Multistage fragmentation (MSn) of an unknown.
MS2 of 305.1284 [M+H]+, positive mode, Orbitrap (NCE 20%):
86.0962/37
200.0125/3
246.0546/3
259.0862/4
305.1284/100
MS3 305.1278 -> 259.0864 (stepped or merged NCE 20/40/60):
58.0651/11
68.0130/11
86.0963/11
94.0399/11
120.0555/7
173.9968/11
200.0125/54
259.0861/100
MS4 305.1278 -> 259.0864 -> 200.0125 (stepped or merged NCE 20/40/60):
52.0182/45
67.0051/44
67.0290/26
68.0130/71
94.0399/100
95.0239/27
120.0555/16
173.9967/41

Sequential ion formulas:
C11H21N4O4S+ -(C2H6O)-> C9H15N4O3S+ -(C3H9N)-> C6H6N3O3S+
Predicted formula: C11H20N4O4S. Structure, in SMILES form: CCOC(=O)c1cn[nH]c1S(=O)(=O)NCCN(C)CC.
